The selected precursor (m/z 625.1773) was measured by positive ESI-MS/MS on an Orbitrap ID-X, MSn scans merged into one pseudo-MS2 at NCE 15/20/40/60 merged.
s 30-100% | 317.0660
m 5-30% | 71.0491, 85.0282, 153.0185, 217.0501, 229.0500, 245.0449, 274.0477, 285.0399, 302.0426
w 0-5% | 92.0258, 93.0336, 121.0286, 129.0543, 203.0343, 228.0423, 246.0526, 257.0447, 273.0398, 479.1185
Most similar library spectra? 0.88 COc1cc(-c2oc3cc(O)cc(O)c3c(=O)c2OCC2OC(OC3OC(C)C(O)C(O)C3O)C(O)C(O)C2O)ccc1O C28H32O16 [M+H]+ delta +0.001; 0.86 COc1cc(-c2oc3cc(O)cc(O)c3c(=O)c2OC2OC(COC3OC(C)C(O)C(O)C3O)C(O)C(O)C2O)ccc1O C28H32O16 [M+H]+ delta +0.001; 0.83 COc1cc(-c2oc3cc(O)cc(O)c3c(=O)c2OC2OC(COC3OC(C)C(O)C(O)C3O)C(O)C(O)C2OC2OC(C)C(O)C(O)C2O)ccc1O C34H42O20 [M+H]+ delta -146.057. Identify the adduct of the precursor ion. [M+H]+. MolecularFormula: C28H32O16. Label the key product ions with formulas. 317.0660 C16H13O7+; 302.0426 C15H10O7+; 153.0185 C7H5O4+. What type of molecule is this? Flavonoids / Flavonoid glycosides. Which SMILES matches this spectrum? COc1cc(-c2oc3cc(O)cc(O)c3c(=O)c2OC2OC(CO)C(O)C(O)C2OC2OC(C)C(O)C(O)C2O)ccc1O. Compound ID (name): Isorhamnetin 3-neohesperidoside.
